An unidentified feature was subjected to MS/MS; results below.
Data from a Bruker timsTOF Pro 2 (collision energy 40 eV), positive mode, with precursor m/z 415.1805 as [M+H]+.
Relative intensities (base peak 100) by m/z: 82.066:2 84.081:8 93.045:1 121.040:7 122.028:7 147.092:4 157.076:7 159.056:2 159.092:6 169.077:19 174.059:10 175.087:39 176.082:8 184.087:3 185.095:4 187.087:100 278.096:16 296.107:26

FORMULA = C21H26N4O3S
NAME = 3-(2,3-dihydro-1H-indole-1-carbonyl)-N-[1-(ethanesulfonyl)piperidin-4-yl]pyridin-2-amine
SMILES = CCS(=O)(=O)N1CCC(Nc2ncccc2C(=O)N2CCc3ccccc32)CC1
